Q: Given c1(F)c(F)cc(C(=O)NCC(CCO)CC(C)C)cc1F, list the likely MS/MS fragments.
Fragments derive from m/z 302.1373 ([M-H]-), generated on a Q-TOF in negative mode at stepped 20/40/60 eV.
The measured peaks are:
90.9993  110 | 111.0053  604 | 131.0115  550 | 170.1188  23 | 284.1271  45 | 300.1233  25 | 302.1378  999
